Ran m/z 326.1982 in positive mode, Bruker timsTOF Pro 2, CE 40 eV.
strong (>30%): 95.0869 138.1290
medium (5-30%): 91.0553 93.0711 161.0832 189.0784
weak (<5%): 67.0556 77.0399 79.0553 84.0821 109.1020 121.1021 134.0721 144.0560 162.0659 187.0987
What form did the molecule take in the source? [M+H]+
Formulas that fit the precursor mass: C18H23N5O (+2.0 ppm), C13H29FN3O3P (-6.6 ppm), C15H33ClNO2P (-8.7 ppm); 21 CHNOPSFCl formulas within 10 ppm
Chemical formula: C18H23N5O
Assign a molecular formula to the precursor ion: C18H24N5O+
Total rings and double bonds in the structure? 10
Predicted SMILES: CC(NCC1CC=CCC1)C(=O)Nc1ccc(-n2cncn2)cc1
